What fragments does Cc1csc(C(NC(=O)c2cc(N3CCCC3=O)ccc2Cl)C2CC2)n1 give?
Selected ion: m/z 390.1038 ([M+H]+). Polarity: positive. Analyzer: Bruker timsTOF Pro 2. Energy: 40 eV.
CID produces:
No.;MZ;Relative;ion
1;112.022;3;C5H6NS+
2;119.073;2;C8H9N+
3;137.030;19;C7H7NS+
4;150.038;34;C8H8NS+
5;152.053;100;C8H10NS+
6;222.032;6;C11H9ClNO2+
Collision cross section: 192.4
